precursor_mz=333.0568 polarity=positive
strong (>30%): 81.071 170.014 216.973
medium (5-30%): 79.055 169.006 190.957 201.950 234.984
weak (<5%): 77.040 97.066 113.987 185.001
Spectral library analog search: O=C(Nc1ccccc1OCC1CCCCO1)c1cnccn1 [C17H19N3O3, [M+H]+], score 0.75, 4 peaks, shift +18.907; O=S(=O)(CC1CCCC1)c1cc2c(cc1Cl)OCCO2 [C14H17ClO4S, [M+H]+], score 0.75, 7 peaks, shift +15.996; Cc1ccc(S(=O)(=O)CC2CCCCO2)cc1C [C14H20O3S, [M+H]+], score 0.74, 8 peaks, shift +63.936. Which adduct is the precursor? [M+H]+. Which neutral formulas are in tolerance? C14H17ClO5S (+3.0 ppm), C14H11F3O6 (-3.8 ppm), C14H18FO2PS2 (+7.6 ppm), C11H13ClN4O6 (-8.5 ppm); 103 CHNOPSFCl formulas within 10 ppm. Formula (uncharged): C14H17ClO5S. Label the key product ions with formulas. 216.973 C8H6ClO3S+; 81.071 C6H9+; 79.055 C6H7+. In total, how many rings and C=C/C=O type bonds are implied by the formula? 6. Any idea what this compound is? 6-chloro-7-[2-(oxolan-2-yl)ethanesulfonyl]-2,3-dihydro-1,4-benzodioxine. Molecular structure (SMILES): O=S(=O)(CCC1CCCO1)c1cc2c(cc1Cl)OCCO2. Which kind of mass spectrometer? Bruker timsTOF Pro 2. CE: 40 eV. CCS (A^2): 168.1.
